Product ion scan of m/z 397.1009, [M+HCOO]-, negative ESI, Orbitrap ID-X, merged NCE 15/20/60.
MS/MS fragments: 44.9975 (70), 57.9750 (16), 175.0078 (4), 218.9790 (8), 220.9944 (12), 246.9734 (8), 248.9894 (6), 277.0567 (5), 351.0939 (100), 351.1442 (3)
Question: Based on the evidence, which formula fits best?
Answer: C15H20N4O2S2
Question: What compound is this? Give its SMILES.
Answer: CCCCN1CNc2c(C(=O)OCC)sc3nc(SC)nc1c23
Question: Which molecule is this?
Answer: ethyl 5-butyl-7-(methylsulfanyl)-4,5-dihydro-3H-1-thia-3,5,6,8-tetraazaacenaphthylene-2-carboxylate
